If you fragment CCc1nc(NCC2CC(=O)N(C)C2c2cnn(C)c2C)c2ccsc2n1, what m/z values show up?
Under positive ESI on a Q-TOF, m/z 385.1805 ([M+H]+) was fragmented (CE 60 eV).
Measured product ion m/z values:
Moderate (5-30%):
135.092 [C8H11N2+] / 137.018 [C6H5N2S+] / 110.006 / 147.093 [C9H11N2+] / 135.002 [C6H3N2S+] / 109.077 [C6H9N2+]
Intense (>30%):
192.060 [C9H10N3S+] / 163.033 [C8H7N2S+]
CCS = 195.6
